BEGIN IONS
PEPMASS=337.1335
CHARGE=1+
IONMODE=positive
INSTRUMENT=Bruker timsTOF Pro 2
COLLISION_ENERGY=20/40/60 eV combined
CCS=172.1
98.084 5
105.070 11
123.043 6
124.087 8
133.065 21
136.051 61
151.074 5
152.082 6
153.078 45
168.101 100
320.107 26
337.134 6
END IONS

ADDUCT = [M+H]+
CANDIDATE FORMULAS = C15H20N4O3S (+1.8 ppm), C12H19ClF2N6O (-4.4 ppm), C19H22ClFO2 (-9.0 ppm), C15H25FO3S2 (+9.8 ppm); 66 CHNOPSFCl formulas within 10 ppm
FORMULA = C15H20N4O3S
PRECURSOR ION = C15H21N4O3S+
SMILES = Cc1ccc(C)c(S(=O)(=O)Nc2c(C(C)C)n[nH]c2C(N)=O)c1
NAME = 4-(2,5-dimethylbenzenesulfonamido)-3-(propan-2-yl)-1H-pyrazole-5-carboxamide
